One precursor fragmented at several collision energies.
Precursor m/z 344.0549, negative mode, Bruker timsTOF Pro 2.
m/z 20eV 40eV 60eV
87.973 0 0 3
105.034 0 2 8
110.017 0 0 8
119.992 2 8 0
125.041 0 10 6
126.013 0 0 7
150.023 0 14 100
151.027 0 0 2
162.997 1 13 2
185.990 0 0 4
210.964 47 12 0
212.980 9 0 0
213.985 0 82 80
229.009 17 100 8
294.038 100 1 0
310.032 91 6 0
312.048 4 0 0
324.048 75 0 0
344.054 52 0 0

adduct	[M-H]-
fragments	324.048 C13H14N3O3S2-, 310.032 C12H12N3O3S2-, 294.038 C12H12N3O2S2-, 125.041 C7H6FO-
formula	C13H16FN3O3S2
smiles	COc1ccc(S(=O)(=O)Nc2nnc(C(C)(C)C)s2)c(F)c1
